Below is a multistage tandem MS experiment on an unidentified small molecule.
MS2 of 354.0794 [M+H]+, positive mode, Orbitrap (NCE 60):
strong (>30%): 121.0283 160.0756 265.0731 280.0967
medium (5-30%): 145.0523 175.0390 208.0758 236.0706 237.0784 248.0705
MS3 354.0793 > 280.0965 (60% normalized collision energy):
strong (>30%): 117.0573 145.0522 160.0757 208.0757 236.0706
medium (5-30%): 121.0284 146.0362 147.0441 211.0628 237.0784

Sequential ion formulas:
C19H16NO4S+ -(C2H2OS)-> C17H14NO3+
{"formula": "C19H15NO4S", "smiles": "COc1ccc(N2C=C3C(=O)c4ccccc4OC3SCC2=O)cc1", "name": "4-(4-methoxyphenyl)-4,11a-dihydro-6H-chromeno[3,2-f][1,4]thiazepine-3,6(2H)-dione"}
